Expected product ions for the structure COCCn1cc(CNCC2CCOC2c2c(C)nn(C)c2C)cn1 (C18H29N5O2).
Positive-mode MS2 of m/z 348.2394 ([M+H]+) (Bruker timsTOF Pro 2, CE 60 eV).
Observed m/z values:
Strong (30-100%): 81.0448,123.0919,135.0922,139.0869 | Medium (5-30%): 95.0602,107.0601,109.0762,111.0918,137.1077,149.1081,150.1143,151.1228,163.1226,181.1339
CCS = 172.8
